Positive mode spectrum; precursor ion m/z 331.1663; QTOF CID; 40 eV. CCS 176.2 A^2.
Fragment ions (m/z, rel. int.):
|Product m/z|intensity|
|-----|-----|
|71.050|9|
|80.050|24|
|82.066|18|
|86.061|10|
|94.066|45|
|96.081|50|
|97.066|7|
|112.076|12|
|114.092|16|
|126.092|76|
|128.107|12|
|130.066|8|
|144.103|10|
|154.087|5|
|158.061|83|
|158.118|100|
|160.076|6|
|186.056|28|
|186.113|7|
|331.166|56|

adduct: [M+H]+
fragments: 158.118 C8H16NO2+, 158.061 C10H8NO+, 126.092 C7H12NO+, 96.081 C6H10N+, 94.066 C6H8N+
formula: C18H22N2O4
smiles: COCC1CC(OC)CN1C(=O)Cn1ccc(=O)c2ccccc21
